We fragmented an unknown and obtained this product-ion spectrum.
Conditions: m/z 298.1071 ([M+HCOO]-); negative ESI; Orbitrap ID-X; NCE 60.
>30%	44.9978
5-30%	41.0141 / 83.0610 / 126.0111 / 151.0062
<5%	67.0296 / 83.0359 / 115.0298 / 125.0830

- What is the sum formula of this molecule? C11H16ClN5
- Structure, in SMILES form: CC(C)N=C(N)N=C(N)Nc1ccc(Cl)cc1
- Proposed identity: chlorguanide
